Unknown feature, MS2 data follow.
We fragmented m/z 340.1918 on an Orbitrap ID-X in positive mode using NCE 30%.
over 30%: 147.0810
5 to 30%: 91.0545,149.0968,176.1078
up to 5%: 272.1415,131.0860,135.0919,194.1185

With [M+H]+ as the ion type, we get M = 340.1918 - 1.0073 = 339.1845.
16 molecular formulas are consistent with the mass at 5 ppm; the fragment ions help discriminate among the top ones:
C18H26FNO4 -0.2 ppm, 95%
C14H25N7OS +1.2 ppm, 95%
C21H25NO3 +3.2 ppm, 98%
C19H27F2NS +3.8 ppm, 22%
Fragment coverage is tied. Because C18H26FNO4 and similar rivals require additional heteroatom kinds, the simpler C21H25NO3 is chosen (+3.2 ppm; RDBE 10).
Working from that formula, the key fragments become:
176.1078 C11H14NO+, loss of C10H12O2
149.0968 C10H13O+, loss of C11H13NO2
147.0810 C10H11O+, loss of C11H15NO2
131.0860 C10H11+, loss of C11H15NO3
91.0545 C7H7+, loss of C14H19NO3; benzyl/tropylium
The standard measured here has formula C21H25NO3 and structure CC(O)(CCc1ccccc1)C(=O)NC1CCCOc2ccccc21.
